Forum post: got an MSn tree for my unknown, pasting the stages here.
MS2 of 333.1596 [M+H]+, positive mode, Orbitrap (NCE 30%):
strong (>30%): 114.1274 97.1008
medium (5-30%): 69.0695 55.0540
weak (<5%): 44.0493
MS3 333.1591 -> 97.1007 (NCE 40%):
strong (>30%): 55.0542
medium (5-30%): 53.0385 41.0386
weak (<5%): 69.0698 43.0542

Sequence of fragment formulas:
C13H25N4O4S+ -(C6H12N4O4S)-> C7H13+
{"formula": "C13H24N4O4S", "smiles": "CC(C)CC(C)(CN)NS(=O)(=O)c1cn(C)c(=O)n(C)c1=O"}
